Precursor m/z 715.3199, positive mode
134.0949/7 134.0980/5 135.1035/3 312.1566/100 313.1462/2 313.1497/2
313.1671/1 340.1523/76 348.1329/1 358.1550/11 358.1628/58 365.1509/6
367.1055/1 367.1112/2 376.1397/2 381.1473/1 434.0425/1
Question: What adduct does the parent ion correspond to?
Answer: [2M+H]+
Question: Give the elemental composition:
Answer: C18H22F3NO3
Question: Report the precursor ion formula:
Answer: C36H45F6N2O6+
Question: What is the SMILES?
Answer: CC(CNC(=O)C1CCCC(C(F)(F)F)C1)(C(=O)O)c1ccccc1
Question: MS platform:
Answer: Bruker timsTOF Pro 2
Question: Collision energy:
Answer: 40 eV
Question: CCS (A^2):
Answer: 255.6
